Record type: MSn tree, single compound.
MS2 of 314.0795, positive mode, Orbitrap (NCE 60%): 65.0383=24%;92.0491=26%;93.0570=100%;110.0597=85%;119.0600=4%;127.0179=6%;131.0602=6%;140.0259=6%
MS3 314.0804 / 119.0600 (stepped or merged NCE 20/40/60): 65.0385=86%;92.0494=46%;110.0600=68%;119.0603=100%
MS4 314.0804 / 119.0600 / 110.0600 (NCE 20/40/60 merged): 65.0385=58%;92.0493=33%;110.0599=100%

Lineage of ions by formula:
C15H13ClN5O+, minus C8H6ClN3O gives C7H7N2+
adduct	[M+H]+
formula	C15H12ClN5O
smiles	O=C(NCc1ccccn1)c1cn(-c2cccc(Cl)c2)nn1
